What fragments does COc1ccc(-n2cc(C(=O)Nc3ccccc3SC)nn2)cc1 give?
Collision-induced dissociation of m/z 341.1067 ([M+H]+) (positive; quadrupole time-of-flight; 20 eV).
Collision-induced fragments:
174.0556:100 266.1048:66 298.0775:42 270.0821:30 166.0317:19[C8H8NOS+] 148.0760:15 165.0244:14 134.0603:10 136.0762:7 313.1002:7 265.0977:4 146.0610:4 251.0788:4 133.0525:4 180.0485:4 123.0675:3
CCS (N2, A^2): 180.8
